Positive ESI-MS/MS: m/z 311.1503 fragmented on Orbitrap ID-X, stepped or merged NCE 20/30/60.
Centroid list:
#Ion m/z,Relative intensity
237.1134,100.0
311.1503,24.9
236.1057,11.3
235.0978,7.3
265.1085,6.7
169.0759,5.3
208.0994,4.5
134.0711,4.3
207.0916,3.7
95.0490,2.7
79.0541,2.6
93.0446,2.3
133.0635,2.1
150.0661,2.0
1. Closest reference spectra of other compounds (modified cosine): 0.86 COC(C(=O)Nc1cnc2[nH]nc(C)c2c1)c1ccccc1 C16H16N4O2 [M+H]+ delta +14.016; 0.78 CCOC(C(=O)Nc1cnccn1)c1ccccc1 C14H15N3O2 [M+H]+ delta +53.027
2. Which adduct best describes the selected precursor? [M+H]+
3. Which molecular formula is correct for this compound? C17H18N4O2
4. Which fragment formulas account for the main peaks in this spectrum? 265.1085 C15H13N4O+, 237.1134 C14H13N4+, 235.0978 C14H11N4+, 134.0711 C7H8N3+
5. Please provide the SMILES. CCOC(C(=O)Nc1cnc2n[nH]c(C)c2c1)c1ccccc1
